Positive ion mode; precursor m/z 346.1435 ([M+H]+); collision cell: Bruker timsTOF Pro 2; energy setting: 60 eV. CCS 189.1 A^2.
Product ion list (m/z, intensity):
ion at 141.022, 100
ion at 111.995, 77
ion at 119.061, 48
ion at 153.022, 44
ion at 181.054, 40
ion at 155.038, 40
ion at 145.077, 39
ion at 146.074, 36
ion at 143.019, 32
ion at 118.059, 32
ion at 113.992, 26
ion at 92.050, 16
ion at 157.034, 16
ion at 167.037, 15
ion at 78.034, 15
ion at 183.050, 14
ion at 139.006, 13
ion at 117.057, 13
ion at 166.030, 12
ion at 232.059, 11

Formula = C17H20ClN5O
Smiles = CCNC(=O)c1cc(N2CCN(c3ccc(Cl)cn3)CC2)ccn1
